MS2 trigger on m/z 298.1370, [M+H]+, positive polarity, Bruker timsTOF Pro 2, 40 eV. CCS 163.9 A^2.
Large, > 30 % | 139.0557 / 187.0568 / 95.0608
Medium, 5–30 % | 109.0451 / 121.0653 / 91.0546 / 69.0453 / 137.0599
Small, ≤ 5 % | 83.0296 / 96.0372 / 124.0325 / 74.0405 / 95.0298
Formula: C14H17F2N3O2
Smiles: COc1ccc(OC(F)F)c(CNC(C)c2ncc[nH]2)c1
